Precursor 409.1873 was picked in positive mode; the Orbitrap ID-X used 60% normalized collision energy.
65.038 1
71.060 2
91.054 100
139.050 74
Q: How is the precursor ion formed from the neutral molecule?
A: [M+H]+
Q: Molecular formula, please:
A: C22H24N4O4
Q: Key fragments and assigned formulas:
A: 139.050 C6H7N2O2+, 91.054 C7H7+
Q: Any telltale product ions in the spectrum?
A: 91.054 = benzyl/tropylium
Q: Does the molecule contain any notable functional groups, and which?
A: amide, methoxy, benzene ring, pyrazole
Q: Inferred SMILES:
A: COc1nn(C)cc1C(=O)NCC(=O)NCc1ccc(OCc2ccccc2)cc1
